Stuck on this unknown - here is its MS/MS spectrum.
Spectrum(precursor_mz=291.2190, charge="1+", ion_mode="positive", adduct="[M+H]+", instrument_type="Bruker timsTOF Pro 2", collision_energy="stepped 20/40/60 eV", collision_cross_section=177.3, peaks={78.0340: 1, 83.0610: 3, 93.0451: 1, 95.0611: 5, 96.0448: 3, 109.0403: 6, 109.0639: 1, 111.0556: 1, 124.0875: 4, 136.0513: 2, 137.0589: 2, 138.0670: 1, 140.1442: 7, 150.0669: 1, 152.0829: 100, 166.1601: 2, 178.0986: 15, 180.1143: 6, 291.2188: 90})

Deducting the [M+H]+ adduct from the precursor gives 291.2190 - 1.0073 = 290.2117 Da.
Exam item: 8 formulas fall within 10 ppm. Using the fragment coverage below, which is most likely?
C13H27FN4O2 -0.3 ppm, 8%
C14H31N2O2P -2.0 ppm, 8%
C16H26N4O +3.7 ppm, 100%
C9H23FN10 +9.0 ppm, 13%
The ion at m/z 152.0829 discriminates the candidates: C16H26N4O gives C7H10N3O+, while C9H23FN10 offers no subformula.
Most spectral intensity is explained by C16H26N4O; it sits at +3.7 ppm with RDBE 6.
So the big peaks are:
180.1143 C9H14N3O+, loss of C7H13N
178.0986 C9H12N3O+, loss of C7H15N
152.0829 C7H10N3O+, loss of C9H17N
140.1442 C9H18N+, loss of C7H9N3O
124.0875 C6H10N3+, loss of C10H17NO
109.0403 C5H5N2O+, loss of C11H22N2
95.0611 C5H7N2+, loss of C11H20N2O
Assign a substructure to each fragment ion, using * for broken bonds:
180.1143 *CCN(CC*)c1nccc(OC)n1
178.0986 *CCN(CC*)c1nccc(OC)n1
109.0403 *c1nccc(OC)n1
95.0611 *CN1CCN(*)CC1
It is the C16H26N4O compound drawn as C1CCCC1CCN1CCN(c2nccc(OC)n2)CC1.
